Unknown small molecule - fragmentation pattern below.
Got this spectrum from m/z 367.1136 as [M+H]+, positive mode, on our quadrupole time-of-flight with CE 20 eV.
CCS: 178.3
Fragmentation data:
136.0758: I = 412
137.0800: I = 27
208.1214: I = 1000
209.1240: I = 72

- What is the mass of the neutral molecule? 366.1050
- Precursor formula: C17H20FN2O4S+
- Assign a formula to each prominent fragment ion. 136.0758 C8H10NO+
- Label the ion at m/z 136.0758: C8H10NO+
- Identify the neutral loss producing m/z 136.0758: C9H10FNO3S
- Proposed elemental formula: C17H19FN2O4S
- Compute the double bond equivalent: 9
- Identify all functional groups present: amide, methoxy, aniline nitrogen, sulfonamide, benzene ring, aryl fluoride
- Structure, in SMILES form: O=C(CN(c1ccccc1OC)S(=O)(=O)c1ccc(F)cc1)NCC
